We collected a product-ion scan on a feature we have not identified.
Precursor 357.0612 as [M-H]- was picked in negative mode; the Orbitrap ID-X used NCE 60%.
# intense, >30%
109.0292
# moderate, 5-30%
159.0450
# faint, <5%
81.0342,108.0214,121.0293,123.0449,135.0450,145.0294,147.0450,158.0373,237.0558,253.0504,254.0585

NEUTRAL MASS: 358.0689
PRECURSOR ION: C18H13O8-
FRAGMENTS: 159.0450 C10H7O2-; 109.0292 C6H5O2-; 108.0214 C6H4O2-
FORMULA: C18H14O8
GROUPS: carboxylic acid, phenol, benzene ring
SMILES: c1cc(O)c(O)c(C(=Cc2ccc(O)c(O)c2)C(=O)O)c1C=CC(=O)O
